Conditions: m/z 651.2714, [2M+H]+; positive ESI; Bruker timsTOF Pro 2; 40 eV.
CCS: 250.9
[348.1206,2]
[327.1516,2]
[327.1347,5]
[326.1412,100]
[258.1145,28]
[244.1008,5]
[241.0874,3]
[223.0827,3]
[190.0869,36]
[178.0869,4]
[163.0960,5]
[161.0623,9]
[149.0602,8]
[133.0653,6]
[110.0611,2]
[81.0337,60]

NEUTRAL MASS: 325.1314
FORMULA: C19H19NO4
GROUPS: amide; benzene ring; furan
SMILES: Cc1ccc(OCC(=O)N(Cc2ccco2)Cc2ccco2)cc1
